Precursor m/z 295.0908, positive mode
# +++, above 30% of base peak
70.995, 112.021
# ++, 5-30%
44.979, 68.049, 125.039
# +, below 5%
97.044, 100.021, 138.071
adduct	[M+H]+
formula	C14H15FN2O2S
smiles	Cc1ncc(CN(C)C(C(=O)O)c2ccccc2F)s1
instrument	Orbitrap ID-X
collision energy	60% (normalized)
